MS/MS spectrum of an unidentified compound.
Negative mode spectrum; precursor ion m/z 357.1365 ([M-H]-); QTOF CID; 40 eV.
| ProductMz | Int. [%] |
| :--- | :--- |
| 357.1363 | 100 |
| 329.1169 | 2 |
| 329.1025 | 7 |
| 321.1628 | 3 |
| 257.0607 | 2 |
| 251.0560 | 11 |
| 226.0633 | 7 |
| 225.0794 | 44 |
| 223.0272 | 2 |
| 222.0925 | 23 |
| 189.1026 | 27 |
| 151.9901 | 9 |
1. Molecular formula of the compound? C20H23ClN2O2
2. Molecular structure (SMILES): C(C)N(CC)C(=O)c1ccc(NC(=O)c2cccc(C)c2C)cc1Cl
